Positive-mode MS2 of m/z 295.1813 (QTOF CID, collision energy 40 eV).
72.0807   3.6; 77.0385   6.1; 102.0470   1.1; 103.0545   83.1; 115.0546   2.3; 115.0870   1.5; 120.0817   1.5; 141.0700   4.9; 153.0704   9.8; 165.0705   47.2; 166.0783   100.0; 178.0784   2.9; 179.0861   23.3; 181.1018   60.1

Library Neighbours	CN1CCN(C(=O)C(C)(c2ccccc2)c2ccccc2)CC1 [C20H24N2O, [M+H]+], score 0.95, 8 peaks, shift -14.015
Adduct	[M+H]+
Candidate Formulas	C11H24ClFN6 (+1.8 ppm), C19H22N2O (+2.8 ppm), C9H23FN8S (-3.5 ppm); 14 CHNOPSFCl formulas within 10 ppm
Formula	C19H22N2O
Name	3-(cyclopropylmethyl)-1-(1,2-diphenylethyl)urea
Smiles	N(CC1CC1)C(=O)NC(Cc1ccccc1)c1ccccc1
